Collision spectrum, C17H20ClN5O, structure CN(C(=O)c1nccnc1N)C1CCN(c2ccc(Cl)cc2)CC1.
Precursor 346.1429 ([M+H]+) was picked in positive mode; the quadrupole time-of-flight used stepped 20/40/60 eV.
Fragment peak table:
138.011 | 7 = C7H5ClN+
140.027 | 7 = C7H7ClN+
166.043 | 8 = C9H9ClN+
194.074 | 100 = C11H13ClN+
346.143 | 3 = C17H21ClN5O+
